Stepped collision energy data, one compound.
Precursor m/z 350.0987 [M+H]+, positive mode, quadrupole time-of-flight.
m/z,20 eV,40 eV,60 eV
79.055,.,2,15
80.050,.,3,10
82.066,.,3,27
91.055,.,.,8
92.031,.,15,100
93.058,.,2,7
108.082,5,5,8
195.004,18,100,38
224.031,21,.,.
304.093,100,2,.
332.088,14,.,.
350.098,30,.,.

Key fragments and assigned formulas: 332.088 C13H16F2N3O3S+; 304.093 C12H16F2N3O2S+; 224.031 C6H8F2N3O2S+; 195.004 C5H5F2N2O2S+; 82.066 C5H8N+; 80.050 C5H6N+. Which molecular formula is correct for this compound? C13H17F2N3O4S. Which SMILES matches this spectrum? C12(CCN(S(=O)(=O)c3cnn(CC(F)F)c3)CC1)CC2C(=O)O.
